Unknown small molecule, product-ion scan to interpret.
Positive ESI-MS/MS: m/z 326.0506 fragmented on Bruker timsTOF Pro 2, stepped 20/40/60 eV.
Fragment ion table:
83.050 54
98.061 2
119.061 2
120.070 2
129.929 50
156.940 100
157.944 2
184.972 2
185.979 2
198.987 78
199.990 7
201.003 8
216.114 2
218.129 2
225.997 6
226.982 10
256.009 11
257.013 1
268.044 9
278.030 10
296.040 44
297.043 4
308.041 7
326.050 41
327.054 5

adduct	[M+H]+
formula	C13H16BrN3O2
smiles	N(C(=O)c1nc(C(C)C)ncc1Br)C1C2COCC21
